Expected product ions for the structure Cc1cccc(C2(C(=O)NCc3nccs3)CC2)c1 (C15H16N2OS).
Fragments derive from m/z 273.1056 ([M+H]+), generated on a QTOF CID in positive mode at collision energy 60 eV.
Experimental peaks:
(65.039,3)
(89.038,3) <C7H5+>
(91.054,100) <C7H7+>
(103.055,4) <C8H7+>
(105.070,5) <C8H9+>
(115.055,59) <C9H7+>
(116.062,64) <C9H8+>
(127.055,5) <C10H7+>
(128.063,10) <C10H8+>
(129.070,15) <C10H9+>
(131.086,11) <C10H11+>
Collision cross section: 166.1
